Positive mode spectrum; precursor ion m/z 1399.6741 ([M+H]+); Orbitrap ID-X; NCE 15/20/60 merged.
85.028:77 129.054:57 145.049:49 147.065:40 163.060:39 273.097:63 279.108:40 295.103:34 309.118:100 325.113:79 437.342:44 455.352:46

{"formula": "C65H106O32", "smiles": "CC1OC(OC2C(OC3CCC4(C)C(CCC5(C)C4CC=C4C6CC(C)(C)CCC6(C(=O)OC6OC(COC7OC(CO)C(O)C(O)C7O)C(O)C(O)C6O)CCC45C)C3(C)CO)OCC(O)C2O)C(O)C(OC2OC(CO)C(OC3OC(CO)C(O)C(O)C3O)C(O)C2O)C1O", "name": "Macranthoidin B"}
